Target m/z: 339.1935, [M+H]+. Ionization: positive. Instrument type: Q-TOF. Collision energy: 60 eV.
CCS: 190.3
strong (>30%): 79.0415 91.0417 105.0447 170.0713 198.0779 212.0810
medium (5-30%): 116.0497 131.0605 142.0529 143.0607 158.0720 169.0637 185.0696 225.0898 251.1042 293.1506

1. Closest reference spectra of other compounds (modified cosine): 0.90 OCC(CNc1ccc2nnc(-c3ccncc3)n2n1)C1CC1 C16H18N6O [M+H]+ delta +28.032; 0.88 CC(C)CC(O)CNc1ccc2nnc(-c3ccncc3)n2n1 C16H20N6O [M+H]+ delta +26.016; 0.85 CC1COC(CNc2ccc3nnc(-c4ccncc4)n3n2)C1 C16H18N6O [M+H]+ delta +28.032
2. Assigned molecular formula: C18H22N6O
3. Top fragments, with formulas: 293.1506 C16H17N6+, 251.1042 C13H11N6+, 225.0898 C11H9N6+, 198.0779 C10H8N5+, 79.0415 C5H5N+
4. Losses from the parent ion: C2H6O (ethanol) to 293.1506
5. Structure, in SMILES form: CCOC1(CNc2ccc3nnc(-c4ccncc4)n3n2)CCCC1
6. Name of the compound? N-[(1-ethoxycyclopentyl)methyl]-3-(pyridin-4-yl)-[1,2,4]triazolo[4,3-b]pyridazin-6-amine
